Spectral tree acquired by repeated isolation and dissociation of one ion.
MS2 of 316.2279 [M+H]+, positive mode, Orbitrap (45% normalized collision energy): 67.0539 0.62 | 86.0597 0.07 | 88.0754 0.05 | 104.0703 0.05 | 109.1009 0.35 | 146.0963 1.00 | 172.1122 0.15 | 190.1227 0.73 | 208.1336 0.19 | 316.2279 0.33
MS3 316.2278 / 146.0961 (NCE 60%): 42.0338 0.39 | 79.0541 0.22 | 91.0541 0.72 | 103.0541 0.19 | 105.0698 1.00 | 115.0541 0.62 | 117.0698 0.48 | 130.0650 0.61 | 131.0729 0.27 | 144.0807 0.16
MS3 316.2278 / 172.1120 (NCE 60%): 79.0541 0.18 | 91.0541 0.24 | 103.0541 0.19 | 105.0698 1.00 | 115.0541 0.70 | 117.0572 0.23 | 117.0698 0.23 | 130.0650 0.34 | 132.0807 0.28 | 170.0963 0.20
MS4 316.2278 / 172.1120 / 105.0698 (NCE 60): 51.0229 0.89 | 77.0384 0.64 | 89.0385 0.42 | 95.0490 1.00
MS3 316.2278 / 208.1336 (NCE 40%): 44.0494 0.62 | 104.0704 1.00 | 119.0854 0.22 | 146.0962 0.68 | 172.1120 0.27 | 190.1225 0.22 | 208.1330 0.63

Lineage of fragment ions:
C20H30NO2+, minus C10H18O2 gives C10H12N+
C20H30NO2+, minus C8H16O2 gives C12H14N+, minus C4H5N gives C8H9+
C20H30NO2+, minus C8H12 gives C12H18NO2+
1. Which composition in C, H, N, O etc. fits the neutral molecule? C20H29NO2
2. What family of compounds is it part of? Tetrahydroisoquinolines
3. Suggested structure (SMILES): OC(COCC1CC2CCC1C2)CN1CCc2ccccc2C1
